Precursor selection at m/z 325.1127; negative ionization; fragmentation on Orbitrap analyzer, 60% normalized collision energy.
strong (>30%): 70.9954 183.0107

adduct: [M-H]-
formula: C17H18N4OS
precursor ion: C17H17N4OS-
smiles: Cc1ccccc1-c1nc(C)c(CNC(=O)Cn2cccn2)s1
